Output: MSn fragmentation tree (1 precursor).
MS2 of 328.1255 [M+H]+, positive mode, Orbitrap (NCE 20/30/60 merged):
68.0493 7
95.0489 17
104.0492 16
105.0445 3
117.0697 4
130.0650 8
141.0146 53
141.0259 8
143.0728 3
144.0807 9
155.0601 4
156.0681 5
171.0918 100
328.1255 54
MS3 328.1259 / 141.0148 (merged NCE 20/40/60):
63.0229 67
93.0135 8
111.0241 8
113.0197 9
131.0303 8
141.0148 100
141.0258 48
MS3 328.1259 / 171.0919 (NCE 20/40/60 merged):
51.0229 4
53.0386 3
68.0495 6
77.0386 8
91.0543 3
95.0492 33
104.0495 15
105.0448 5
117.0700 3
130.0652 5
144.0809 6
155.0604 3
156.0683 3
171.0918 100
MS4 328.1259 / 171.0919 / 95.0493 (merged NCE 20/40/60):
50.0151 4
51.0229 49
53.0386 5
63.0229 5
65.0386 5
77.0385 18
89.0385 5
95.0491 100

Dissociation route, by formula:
C18H16F2N3O+, minus C11H13N3 gives C7H3F2O+
C18H16F2N3O+, minus C7H5F2NO gives C11H11N2+
{"formula": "C18H15F2N3O", "smiles": "O=C(NCCc1cnn(-c2ccccc2)c1)c1cccc(F)c1F"}
